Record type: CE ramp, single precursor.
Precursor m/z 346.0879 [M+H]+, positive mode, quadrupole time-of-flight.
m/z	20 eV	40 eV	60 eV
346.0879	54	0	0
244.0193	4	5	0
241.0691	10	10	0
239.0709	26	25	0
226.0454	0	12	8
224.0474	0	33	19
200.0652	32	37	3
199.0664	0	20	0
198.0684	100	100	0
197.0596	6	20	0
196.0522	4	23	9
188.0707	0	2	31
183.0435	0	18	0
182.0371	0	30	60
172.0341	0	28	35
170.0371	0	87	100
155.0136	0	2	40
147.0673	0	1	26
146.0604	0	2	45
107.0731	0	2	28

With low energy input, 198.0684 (C10H13ClNO+) is the prominent product ion; with high energy input, 170.0371 (C8H9ClNO+) is.
fragments	224.0474 C11H11ClNO2+; 198.0684 C10H13ClNO+; 196.0522 C10H11ClNO+; 188.0707 C11H10NO2+; 183.0435 C12H7O2+; 182.0371 C9H9ClNO+; 170.0371 C8H9ClNO+; 146.0604 C9H8NO+
formula	C15H20ClNO4S
smiles	COc1ccc(Cl)c2c1N(C(=O)CS(=O)(=O)C(C)C)CCC2
